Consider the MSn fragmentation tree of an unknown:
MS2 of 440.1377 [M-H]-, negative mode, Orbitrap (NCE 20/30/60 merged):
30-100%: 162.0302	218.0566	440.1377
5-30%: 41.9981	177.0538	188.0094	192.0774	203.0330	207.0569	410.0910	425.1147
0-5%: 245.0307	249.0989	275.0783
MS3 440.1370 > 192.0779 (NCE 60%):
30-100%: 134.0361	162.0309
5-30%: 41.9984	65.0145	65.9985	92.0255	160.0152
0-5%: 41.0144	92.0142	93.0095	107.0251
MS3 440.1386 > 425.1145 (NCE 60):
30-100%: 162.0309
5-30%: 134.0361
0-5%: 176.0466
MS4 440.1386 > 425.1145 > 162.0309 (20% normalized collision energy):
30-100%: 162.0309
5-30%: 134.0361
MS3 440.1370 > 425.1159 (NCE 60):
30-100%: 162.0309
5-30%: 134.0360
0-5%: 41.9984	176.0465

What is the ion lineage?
C21H19FN5O5- -(C12H9FN2O3)-> C9H10N3O2-
C21H19FN5O5- -(CH3)-> C20H16FN5O5-
C21H19FN5O5- -(CH3)-> C20H16FN5O5-
Question: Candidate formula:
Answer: C21H20FN5O5
Question: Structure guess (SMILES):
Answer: COc1cc2nc(NC(=O)CN3C(=O)NC(C)(c4ccc(F)cc4)C3=O)[nH]c2cc1OC
